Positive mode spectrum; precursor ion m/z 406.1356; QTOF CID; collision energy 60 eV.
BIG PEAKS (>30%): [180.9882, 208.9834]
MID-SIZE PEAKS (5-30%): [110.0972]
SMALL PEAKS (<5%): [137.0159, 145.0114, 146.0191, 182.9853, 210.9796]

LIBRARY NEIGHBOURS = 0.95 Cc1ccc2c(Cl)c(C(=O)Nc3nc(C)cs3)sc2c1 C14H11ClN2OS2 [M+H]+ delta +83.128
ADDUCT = [M+H]+
NEUTRAL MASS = 405.1278
FORMULA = C20H24ClN3O2S
SMILES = Cc1ccc2c(Cl)c(C(=O)N3CCC(N4CCCC4C(N)=O)CC3)sc2c1
